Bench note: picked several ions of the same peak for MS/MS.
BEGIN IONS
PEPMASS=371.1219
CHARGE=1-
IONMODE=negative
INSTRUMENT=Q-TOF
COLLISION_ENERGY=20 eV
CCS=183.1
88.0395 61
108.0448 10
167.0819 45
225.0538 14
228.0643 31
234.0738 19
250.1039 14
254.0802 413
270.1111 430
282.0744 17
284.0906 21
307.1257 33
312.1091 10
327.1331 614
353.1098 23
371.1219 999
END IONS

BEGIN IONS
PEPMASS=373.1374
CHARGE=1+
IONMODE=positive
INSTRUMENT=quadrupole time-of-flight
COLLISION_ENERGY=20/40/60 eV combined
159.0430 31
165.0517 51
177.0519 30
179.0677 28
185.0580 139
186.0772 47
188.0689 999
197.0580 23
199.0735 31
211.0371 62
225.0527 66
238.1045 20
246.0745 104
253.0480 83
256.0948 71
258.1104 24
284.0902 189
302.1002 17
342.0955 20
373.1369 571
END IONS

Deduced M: 372.1292 from 371.1219 as [M-H]-, 372.1301 from 373.1374 as [M+H]+.
FORMULA	C17H19F3N2O4
FRAGMENTS	from the [M+H]+ precursor, 284.0902 C14H13F3NO2+, 253.0480 C13H8F3O2+, 246.0745 C11H11F3NO2+, 188.0689 C9H9F3N+, 185.0580 C10H8F3+
SMILES	C(=O)(O)CN(C)C(=O)C1CCC(=O)N(C)C1c1ccc(C(F)(F)F)cc1
